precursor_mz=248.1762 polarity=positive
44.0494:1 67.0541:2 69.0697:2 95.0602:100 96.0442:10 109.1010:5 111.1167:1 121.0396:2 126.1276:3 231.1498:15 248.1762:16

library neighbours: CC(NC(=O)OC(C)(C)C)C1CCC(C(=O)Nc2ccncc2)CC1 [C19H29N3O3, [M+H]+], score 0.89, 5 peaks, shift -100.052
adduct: [M+H]+
formula: C14H21N3O
fragments: 231.1498 C14H19N2O+; 109.1010 C8H13+; 96.0442 C5H6NO+; 95.0602 C5H7N2+
rdbe: 6
class: Organic nitrogen compounds > Organonitrogen compounds > N-arylamides
smiles: CC(N)C1CCC(C(=O)Nc2ccncc2)CC1
name: trans-4-[(1R)-1-aminoethyl]-N-pyridin-4-ylcyclohexane-1-carboxamide
instrument: Orbitrap ID-X
collision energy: 30% (normalized)
